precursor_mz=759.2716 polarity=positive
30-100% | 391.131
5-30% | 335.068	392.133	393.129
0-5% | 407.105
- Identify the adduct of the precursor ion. [2M+Na]+
- Which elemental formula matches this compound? C17H24N2O5S
- Instrument: Bruker timsTOF Pro 2
- Energy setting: 40 eV
- CCS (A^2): 279.1
